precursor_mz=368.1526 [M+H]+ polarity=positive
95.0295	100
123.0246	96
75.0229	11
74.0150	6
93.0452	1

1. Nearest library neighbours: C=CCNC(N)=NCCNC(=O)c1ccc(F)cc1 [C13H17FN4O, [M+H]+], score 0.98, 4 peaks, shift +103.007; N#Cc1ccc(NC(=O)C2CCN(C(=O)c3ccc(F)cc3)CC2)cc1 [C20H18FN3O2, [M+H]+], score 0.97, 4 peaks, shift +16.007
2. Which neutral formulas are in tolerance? C12H24F3NO8 (-0.2 ppm), C19H18FN5O2 (+2.4 ppm), C14H25NO10 (-6.9 ppm); 77 CHNOPSFCl formulas within 10 ppm
3. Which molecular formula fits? C19H18FN5O2
4. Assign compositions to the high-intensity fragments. 123.0246 C7H4FO+, 95.0295 C6H4F+, 75.0229 C6H3+
5. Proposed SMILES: Cc1ccnc(-c2noc(C3CCCN(C(=O)c4ccc(F)cc4)C3)n2)n1
6. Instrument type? Bruker timsTOF Pro 2
7. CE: 60 eV
8. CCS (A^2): 181.9
